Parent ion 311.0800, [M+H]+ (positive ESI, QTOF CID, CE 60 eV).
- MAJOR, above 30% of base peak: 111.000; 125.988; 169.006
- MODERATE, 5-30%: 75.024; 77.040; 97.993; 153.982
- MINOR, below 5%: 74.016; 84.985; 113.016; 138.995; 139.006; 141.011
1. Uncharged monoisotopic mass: 310.0720
2. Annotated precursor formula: C14H16ClN2O4+
3. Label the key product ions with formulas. 169.006 C8H6ClO2+; 153.982 C7H3ClO2+; 125.988 C6H3ClO+; 111.000 C6H4Cl+; 77.040 C6H5+
4. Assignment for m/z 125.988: C6H3ClO+
5. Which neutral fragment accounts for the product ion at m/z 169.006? C6H10N2O2
6. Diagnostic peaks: 77.040 = phenyl
7. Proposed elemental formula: C14H15ClN2O4
8. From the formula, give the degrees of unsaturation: 8
9. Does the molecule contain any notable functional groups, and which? amide; methoxy; carbamate; benzene ring; aryl chloride
10. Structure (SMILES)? COc1cc(Cl)ccc1C(=O)N1CC2(CN(C)C(=O)O2)C1
